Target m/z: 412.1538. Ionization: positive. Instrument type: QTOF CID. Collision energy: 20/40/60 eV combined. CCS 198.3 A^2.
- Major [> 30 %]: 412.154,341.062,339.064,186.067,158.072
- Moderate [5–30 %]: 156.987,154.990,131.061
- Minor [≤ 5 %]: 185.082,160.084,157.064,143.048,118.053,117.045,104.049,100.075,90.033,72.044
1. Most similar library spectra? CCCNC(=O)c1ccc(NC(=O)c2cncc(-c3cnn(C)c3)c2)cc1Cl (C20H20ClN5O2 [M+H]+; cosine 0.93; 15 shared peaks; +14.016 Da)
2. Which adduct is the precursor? [M+H]+
3. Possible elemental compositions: C15H27Cl2F4N3O (-0.5 ppm), C21H22ClN5O2 (+0.8 ppm), C20H30NO2PS2 (+2.3 ppm), C11H28ClFN5O6P (+3.8 ppm); 146 CHNOPSFCl formulas within 10 ppm
4. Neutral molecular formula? C21H22ClN5O2
5. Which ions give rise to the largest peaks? 339.064 C17H12ClN4O2+, 186.067 C10H8N3O+, 158.072 C9H8N3+
6. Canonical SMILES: c1(NC(=O)c2cncc(-c3cnn(C)c3)c2)ccc(C(=O)N(CC)CC)c(Cl)c1
7. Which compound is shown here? N-[3-chloro-4-(diethylcarbamoyl)phenyl]-5-(1-methyl-1H-pyrazol-4-yl)pyridine-3-carboxamide
